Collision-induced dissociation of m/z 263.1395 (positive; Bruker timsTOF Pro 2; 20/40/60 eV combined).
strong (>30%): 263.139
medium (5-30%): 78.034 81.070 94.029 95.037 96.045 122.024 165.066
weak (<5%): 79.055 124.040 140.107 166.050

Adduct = [M+H]+
Fragments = 122.024 C6H4NO2+; 96.045 C5H6NO+; 95.037 C5H5NO+; 81.070 C6H9+; 78.034 C5H4N+
Formula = C14H18N2O3
Smiles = C1CN(C(=O)c2cc[nH]c(=O)c2)C2CCCCC2O1
